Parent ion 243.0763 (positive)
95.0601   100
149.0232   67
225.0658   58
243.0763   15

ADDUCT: [M+H]+
CANDIDATE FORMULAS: C13H10N2O3 (-0.5 ppm), C10H14ClF3O (+2.0 ppm), C6H16ClN4O2P (-3.8 ppm); 12 CHNOPSFCl formulas within 5 ppm
FORMULA: C13H10N2O3
FRAGMENTS: 225.0658 C13H9N2O2+, 149.0232 C8H5O3+, 95.0601 C5H7N2+
RDBE: 10
SMILES: O=C(O)c1ccccc1C(=O)Nc1ccccn1
NAME: 2-[(pyridin-2-yl)carbamoyl]benzoic acid
INSTRUMENT: Orbitrap ID-X
COLLISION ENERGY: 20% (normalized)
